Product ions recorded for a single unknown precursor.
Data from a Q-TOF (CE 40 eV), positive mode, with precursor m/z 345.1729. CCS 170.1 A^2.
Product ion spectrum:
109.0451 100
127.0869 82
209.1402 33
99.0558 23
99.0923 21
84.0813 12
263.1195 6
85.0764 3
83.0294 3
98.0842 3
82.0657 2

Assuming [M+H]+, what neutral mass results? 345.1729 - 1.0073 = 344.1656 Da.
54 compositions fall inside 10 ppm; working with C18H21FN4O2 (+2.2 ppm; RDBE 10).
Observed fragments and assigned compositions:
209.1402 C10H17N4O+, loss of C8H5FO
127.0869 C6H11N2O+, loss of C12H11FN2O
109.0451 C7H6F+, loss of C11H16N4O2; fluorobenzyl
99.0923 C5H11N2+, loss of C13H11FN2O2
84.0813 C5H10N+, loss of C13H12FN3O2
Matched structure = 1-[4-(3-cyclopropyl-1,2,4-oxadiazol-5-yl)-1,4-diazepan-1-yl]-2-(3-fluorophenyl)ethan-1-one, C18H21FN4O2, O=C(Cc1cccc(F)c1)N1CCCN(c2nc(C3CC3)no2)CC1
